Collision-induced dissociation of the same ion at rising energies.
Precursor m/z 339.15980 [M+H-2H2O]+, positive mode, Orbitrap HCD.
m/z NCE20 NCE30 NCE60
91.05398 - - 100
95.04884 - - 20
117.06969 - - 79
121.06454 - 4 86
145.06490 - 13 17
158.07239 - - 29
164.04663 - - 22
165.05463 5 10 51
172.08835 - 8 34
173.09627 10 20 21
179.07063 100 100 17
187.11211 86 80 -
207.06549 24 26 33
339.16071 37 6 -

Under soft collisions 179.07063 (C10H11O3+) leads; under hard collisions 91.05398 (C7H7+) leads.
Q: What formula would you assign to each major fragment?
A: 187.11211 C13H15O+, 179.07063 C10H11O3+, 173.09627 C12H13O+, 172.08835 C12H12O+, 165.05463 C9H9O3+, 164.04663 C9H8O3+, 158.07239 C11H10O+, 145.06490 C10H9O+
Q: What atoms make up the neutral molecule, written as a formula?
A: C21H26O6
Q: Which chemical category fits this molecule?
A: Stilbenes
Q: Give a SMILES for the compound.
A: COc1cc(CCc2ccc(OCC(O)C(C)(C)O)cc2)cc2c1OCO2
Q: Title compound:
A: 1-[4-[2-(7-methoxy-1,3-benzodioxol-5-yl)ethyl]phenoxy]-3-methylbutane-2,3-diol
